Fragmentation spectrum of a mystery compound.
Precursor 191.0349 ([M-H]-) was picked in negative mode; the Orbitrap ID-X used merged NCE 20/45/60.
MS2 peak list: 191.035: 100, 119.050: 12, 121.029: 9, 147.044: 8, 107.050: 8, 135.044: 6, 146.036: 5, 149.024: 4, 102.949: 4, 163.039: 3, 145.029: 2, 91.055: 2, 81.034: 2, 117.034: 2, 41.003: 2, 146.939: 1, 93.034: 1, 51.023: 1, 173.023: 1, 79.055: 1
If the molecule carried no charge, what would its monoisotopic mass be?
192.0423
Q: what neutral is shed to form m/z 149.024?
C2H2O
Suggest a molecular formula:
C10H8O4
Structure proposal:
Cc1cc(=O)oc2c(O)c(O)ccc12
So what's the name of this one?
4-Methyldaphnetin
